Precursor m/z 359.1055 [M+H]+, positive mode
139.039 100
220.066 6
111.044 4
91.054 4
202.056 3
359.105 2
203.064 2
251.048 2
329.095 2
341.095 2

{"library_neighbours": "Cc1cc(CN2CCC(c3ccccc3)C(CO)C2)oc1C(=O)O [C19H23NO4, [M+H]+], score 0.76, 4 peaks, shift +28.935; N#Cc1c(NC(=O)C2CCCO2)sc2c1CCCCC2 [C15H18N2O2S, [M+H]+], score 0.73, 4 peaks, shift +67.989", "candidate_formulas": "C13H19ClN6O2S (+1.0 ppm), C18H18N2O4S (-1.4 ppm), C18H24ClFS2 (-2.7 ppm); 62 CHNOPSFCl formulas within 5 ppm", "formula": "C18H18N2O4S", "fragments": "220.066 C11H12N2OS+, 202.056 C11H10N2S+, 139.039 C7H7O3+, 111.044 C6H7O2+, 91.054 C7H7+", "smiles": "OCc1cnc(SCc2ccc(C(=O)OC)o2)n1Cc1ccccc1", "instrument": "Orbitrap ID-X", "collision_energy": "NCE 30%"}
